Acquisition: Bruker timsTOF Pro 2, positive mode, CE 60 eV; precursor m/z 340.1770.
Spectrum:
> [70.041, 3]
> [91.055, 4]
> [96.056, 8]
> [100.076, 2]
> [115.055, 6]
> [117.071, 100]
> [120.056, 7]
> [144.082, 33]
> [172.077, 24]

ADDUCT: [M+H]+
NEUTRAL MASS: 339.1695
PRECURSOR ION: C18H22N5O2+
FRAGMENTS: 172.077 C11H10NO+, 144.082 C10H10N+, 120.056 C6H6N3+, 115.055 C9H7+, 96.056 C4H6N3+
FORMULA: C18H21N5O2
RDBE: 11
GROUPS: amide, methoxy, benzene ring, indole, pyrrolidine
SMILES: COC1CC(c2ncn[nH]2)N(C(=O)c2cc3c(C)cc(C)cc3[nH]2)C1
NAME: 2-[(2S,4R)-4-methoxy-2-(1H-1,2,4-triazol-5-yl)pyrrolidine-1-carbonyl]-4,6-dimethyl-1H-indole
